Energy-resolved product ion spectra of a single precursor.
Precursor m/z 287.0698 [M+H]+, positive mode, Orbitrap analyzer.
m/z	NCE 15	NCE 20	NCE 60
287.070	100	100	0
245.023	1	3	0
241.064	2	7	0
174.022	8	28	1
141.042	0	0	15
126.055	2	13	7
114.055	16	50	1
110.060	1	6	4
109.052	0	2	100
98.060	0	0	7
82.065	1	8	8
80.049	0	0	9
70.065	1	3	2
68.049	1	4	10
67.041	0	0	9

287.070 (C11H15N2O5S+) rules the low-energy spectrum, and 109.052 (C6H7NO+) rules the high-energy one.
1. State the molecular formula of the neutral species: C11H14N2O5S
2. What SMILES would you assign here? C=CCN(CC(=O)O)S(=O)(=O)c1cncc(OC)c1
